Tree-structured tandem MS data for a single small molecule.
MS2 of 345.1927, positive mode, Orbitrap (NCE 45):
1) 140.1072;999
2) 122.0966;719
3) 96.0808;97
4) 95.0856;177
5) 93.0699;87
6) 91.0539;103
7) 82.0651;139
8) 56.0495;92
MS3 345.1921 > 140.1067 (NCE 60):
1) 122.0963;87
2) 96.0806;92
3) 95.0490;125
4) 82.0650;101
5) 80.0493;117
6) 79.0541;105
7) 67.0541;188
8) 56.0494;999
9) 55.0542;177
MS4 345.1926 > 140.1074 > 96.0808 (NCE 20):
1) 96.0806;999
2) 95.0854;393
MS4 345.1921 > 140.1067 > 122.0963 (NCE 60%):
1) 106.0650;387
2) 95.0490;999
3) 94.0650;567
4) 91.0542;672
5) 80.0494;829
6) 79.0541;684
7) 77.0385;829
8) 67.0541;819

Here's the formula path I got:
C18H25N4O3+ -(C10H11N3O2)-> C8H14NO+ -(C2H4O)-> C6H10N+
C18H25N4O3+ -(C10H11N3O2)-> C8H14NO+ -(H2O)-> C8H12N+
State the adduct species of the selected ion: [M+H]+. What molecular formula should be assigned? C18H24N4O3. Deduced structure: CC1(c2cccc(NC(=O)CCC3CCNCC3)c2)NC(=O)NC1=O.
